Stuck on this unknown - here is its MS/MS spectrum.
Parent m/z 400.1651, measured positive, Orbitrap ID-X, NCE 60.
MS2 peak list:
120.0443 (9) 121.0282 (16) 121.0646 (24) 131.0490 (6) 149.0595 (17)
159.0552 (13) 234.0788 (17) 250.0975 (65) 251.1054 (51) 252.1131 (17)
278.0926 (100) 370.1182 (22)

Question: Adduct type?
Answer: [M+H]+
Question: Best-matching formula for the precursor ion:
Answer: C24H22N3O3+
Question: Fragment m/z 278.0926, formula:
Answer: C16H12N3O2+
Question: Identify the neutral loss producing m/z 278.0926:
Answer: C8H10O
Question: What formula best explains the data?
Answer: C24H21N3O3
Question: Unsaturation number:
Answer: 16
Question: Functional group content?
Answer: amide; benzene ring; pyrimidine
Question: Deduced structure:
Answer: CCOc1ccccc1C(=O)Nc1cccc(-n2c(C)nc3ccccc3c2=O)c1
